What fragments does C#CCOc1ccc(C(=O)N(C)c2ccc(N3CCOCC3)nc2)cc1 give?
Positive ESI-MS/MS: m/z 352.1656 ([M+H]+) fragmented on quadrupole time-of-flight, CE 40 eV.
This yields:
121.0292 -- 32
134.0623 -- 15
148.0877 -- 18
149.0955 -- 8
159.0449 -- 12
162.1029 -- 10
172.0767 -- 11
192.1137 -- 100
193.1214 -- 85
256.1092 -- 8
282.1242 -- 9
298.1553 -- 10
CCS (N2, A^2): 196.3
